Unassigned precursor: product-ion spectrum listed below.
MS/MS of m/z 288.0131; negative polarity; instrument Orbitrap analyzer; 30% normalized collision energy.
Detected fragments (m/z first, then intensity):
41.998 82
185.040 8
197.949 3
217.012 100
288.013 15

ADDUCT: [M-H]-
FRAGMENTS: 217.012 C12H6FOS-; 185.040 C12H6FO-; 41.998 CNO-
FORMULA: C14H8FNO3S
GROUPS: imide; thioether; benzene ring; furan; aryl fluoride
SMILES: O=C1NC(=O)C(=Cc2ccc(-c3ccc(F)cc3)o2)S1
